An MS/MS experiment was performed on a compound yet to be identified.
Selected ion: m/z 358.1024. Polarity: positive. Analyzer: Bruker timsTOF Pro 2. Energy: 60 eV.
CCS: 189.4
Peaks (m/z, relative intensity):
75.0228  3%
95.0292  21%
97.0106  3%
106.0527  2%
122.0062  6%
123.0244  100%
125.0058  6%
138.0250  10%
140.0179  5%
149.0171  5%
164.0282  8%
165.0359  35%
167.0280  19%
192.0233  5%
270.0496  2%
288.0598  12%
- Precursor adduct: [M+H]+
- What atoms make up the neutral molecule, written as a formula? C18H16FN3O2S
- Does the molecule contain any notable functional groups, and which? amide; benzene ring; thiazole; aryl fluoride
- Translate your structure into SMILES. CCCC(=O)Nc1nc2ccc(NC(=O)c3ccccc3F)cc2s1
